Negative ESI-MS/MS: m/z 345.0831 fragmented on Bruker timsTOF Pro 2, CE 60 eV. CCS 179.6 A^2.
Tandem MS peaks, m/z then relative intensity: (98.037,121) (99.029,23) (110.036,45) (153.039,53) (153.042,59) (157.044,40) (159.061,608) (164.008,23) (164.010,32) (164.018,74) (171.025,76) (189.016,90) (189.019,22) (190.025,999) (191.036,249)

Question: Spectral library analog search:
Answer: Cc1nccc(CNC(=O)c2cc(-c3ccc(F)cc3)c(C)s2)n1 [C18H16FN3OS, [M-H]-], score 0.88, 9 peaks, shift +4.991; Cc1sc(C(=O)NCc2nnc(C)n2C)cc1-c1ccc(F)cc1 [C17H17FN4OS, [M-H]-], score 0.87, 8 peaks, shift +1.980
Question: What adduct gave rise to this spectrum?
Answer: [M-H]-
Question: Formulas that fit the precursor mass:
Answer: C16H15FN4O2S (+1.2 ppm), C10H17F3N4O4S (-5.4 ppm), C15H17ClF6 (-5.6 ppm), C12H16F5N2O2P (+9.9 ppm); 100 CHNOPSFCl formulas within 10 ppm
Question: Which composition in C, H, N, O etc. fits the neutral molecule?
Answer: C16H15FN4O2S
Question: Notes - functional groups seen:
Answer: amide; benzene ring; thiophene; aryl fluoride
Question: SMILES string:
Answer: Cc1sc(C(=O)NCCc2n[nH]c(=O)[nH]2)cc1-c1ccc(F)cc1
